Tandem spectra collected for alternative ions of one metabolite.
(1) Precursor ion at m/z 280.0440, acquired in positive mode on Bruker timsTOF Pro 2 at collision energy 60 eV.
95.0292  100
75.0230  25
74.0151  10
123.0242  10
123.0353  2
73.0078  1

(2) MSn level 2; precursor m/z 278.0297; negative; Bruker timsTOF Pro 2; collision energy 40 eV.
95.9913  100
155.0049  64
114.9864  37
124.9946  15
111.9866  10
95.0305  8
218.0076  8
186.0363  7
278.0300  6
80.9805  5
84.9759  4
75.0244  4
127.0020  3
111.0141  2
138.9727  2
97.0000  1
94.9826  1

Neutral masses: 279.0367 from 280.0440 as [M+H]+, 279.0370 from 278.0297 as [M-H]-.
1. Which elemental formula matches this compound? C13H10FNO3S
2. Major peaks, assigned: from the [M-H]- precursor, 155.0049 C6H5NO2S-, 124.9946 C5H3NOS-, 111.9866 C4H2NOS-, 95.9913 C4H2NS-, 95.0305 C6H4F-
3. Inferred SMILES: COC(=O)c1csc(NC(=O)c2cccc(F)c2)c1
